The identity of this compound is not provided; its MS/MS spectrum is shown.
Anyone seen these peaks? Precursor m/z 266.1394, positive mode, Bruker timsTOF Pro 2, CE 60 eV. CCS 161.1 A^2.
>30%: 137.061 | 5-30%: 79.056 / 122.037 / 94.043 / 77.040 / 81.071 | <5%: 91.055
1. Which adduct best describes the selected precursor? [M+H]+
2. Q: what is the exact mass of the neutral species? 265.1314
3. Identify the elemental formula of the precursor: C14H20NO4+
4. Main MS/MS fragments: 137.061 C8H9O2+, 122.037 C7H6O2+, 94.043 C6H6O+, 81.071 C6H9+, 79.056 C6H7+, 77.040 C6H5+
5. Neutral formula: C14H19NO4
6. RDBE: 6
7. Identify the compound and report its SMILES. OC(=O)C1(C)CCN(C(=O)c2oc(CC)cc2C)C1
